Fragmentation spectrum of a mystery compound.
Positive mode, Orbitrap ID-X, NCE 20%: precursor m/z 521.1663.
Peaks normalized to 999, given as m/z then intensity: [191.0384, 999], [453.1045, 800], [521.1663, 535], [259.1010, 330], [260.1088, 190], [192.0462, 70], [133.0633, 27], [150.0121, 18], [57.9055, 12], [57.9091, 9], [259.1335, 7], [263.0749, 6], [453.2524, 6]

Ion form [M+H]+; neutral M computed as 521.1663 - 1.0073 = 520.1590.
Accurate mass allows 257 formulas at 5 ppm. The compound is C27H28N4O3S2 (-2.4 ppm, 16 rings plus double bonds).
Annotated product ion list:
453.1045 C22H21N4O3S2+, loss of C5H8
259.1010 C13H15N4S+, loss of C14H14O3S
192.0462 C8H8N4S+, loss of C19H21O3S
191.0384 C8H7N4S+, loss of C19H22O3S
Match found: C27H28N4O3S2 / Cc1cc(OCc2nnc(SC3CCCC3)n2-c2cccnc2)ccc1-c1ccc(S(C)(=O)=O)cc1
